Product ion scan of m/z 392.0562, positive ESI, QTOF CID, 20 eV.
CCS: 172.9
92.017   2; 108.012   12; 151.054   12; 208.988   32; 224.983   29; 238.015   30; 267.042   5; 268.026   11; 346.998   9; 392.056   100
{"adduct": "[M+H]+", "neutral_mass": "391.0483", "formula": "C11H16F3N3O5S2", "precursor_ion": "C11H17F3N3O5S2+", "fragments": "346.998 C9H10F3N2O5S2+, 268.026 C9H9F3NO3S+, 224.983 C7H4F3O3S+, 151.054 C4H11N2O2S+, 108.012 C2H6NO2S+", "smiles": "CN(C)S(=O)(=O)NCCNS(=O)(=O)c1ccccc1OC(F)(F)F"}
